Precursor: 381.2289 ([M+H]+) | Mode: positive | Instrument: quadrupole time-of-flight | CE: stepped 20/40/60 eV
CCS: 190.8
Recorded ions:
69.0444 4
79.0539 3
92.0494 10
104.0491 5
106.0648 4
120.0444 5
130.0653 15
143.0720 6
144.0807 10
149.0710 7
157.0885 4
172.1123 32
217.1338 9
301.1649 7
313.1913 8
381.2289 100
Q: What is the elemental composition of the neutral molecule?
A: C22H28N4O2
Q: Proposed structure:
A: O=C(NC1CC(Cn2ccnc2)CC1O)C1(c2cccnc2)CC2(CCC2)C1
